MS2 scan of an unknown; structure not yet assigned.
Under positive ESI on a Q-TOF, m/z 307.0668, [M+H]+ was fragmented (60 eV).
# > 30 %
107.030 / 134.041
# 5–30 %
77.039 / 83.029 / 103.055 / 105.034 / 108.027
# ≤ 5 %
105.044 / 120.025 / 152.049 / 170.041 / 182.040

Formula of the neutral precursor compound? C13H11FN4O2S
SMILES: N#Cc1ccc(CNc2ncccc2S(N)(=O)=O)c(F)c1
